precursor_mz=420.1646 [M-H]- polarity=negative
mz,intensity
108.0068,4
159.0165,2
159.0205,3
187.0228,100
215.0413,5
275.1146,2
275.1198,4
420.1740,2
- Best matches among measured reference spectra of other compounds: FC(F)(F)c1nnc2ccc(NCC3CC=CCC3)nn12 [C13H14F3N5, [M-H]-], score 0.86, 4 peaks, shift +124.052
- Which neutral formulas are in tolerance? C18H27N7OS2 (+0.1 ppm), C20H22F3N5O2 (-1.6 ppm), C21H29ClN3O2P (+7.8 ppm), C19H32FNO4S2 (-9.0 ppm); 136 CHNOPSFCl formulas within 10 ppm
- Elemental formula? C20H22F3N5O2
- What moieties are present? benzene ring, trifluoromethyl
- Structural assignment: C1(CNc2ccc3nnc(C(F)(F)F)n3n2)(c2ccc(OCC)cc2)CCOCC1
- Instrument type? Bruker timsTOF Pro 2
- Collision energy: 40 eV
- CCS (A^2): 199.7
